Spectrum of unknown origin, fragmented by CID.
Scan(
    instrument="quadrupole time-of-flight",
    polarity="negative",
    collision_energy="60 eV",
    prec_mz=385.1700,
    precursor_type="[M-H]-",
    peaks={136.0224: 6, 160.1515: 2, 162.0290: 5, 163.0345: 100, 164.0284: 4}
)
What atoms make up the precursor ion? C20H25N4O2S-. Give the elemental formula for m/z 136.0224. C7H6NS-. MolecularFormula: C20H26N4O2S. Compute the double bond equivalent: 10. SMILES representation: c12ccc(C)cc1sc(NC(=O)CN1CCC(N3CCCCC3=O)CC1)n2.
